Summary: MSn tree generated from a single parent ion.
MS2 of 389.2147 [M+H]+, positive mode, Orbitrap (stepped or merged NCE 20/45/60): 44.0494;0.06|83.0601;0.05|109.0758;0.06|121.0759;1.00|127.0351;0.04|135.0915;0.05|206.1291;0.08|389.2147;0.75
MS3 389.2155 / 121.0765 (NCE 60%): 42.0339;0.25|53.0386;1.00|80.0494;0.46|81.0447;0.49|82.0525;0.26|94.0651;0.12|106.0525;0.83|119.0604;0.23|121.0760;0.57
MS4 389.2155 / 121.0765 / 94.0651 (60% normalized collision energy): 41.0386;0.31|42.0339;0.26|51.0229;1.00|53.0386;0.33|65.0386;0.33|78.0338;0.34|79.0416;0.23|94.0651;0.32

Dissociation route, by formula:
C21H27F2N4O+, minus C14H18F2N2O gives C7H9N2+, minus CHN gives C6H8N+
Formula: C21H26F2N4O
Smiles: Cn1ccnc1C1CN(CCCc2c(F)cccc2F)CC1NC(=O)C1CC1
